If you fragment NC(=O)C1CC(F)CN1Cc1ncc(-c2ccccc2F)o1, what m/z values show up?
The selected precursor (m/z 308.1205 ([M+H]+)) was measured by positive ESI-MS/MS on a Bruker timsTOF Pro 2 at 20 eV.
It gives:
strong (>30%): 176.051 263.099
medium (5-30%): 121.045 145.078 308.121
